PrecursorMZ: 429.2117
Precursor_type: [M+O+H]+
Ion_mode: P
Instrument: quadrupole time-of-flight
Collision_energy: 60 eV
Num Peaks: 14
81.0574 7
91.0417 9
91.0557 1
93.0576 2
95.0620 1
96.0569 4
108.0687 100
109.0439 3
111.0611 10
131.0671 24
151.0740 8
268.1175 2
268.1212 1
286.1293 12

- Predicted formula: C20H27F3N4O2
- Connectivity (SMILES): CC(=O)N1CCN(Cc2cccc(NC(=O)C3CCCC(C(F)(F)F)C3)n2)CC1
